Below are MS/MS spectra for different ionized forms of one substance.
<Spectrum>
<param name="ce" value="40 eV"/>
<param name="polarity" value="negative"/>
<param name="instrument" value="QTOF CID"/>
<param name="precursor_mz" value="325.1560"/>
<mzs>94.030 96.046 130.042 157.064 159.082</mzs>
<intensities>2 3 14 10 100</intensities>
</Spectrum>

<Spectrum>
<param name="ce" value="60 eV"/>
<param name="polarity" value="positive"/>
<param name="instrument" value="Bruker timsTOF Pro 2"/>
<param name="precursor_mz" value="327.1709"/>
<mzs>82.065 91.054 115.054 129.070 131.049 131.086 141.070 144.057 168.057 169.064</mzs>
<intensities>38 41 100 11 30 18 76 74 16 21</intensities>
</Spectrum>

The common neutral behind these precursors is 326.1633 from 325.1560 as [M-H]-, 326.1636 from 327.1709 as [M+H]+.
{"formula": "C19H22N2O3", "fragments": "from the [M+H]+ precursor, 144.057 C10H8O+, 141.070 C11H9+, 115.054 C9H7+, 91.054 C7H7+, 82.065 C5H8N+", "smiles": "c1(CCNC(=O)C2CC23CCOc2ccccc23)c(C)noc1C"}
